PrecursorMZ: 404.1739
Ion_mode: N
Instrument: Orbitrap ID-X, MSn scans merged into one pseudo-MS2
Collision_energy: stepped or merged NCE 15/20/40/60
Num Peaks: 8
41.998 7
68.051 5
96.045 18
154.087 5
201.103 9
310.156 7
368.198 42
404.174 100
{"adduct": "[M+Cl]-", "formula": "C21H27N3O3", "fragments": "368.198 C21H26N3O3-, 310.156 C18H20N3O2-, 201.103 C12H13N2O-, 96.045 C5H6NO-, 41.998 CNO-", "diagnostic_ions": "41.998 = cyanate", "smiles": "CCc1cccc2c(CC(=O)N3CCC4(CC3)NC(=O)C(CC)O4)c[nH]c12"}
